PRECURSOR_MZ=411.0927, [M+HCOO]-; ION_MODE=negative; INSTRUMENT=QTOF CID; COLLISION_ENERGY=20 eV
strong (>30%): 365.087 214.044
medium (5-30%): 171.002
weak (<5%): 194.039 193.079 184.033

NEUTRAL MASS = 366.0947
FORMULA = C18H17ClF2N2O2
NEUTRAL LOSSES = CH2O2 (formic acid from the adduct) to 365.087
SMILES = O=C(NCc1ccccc1F)N1CCOC(c2ccc(F)c(Cl)c2)C1
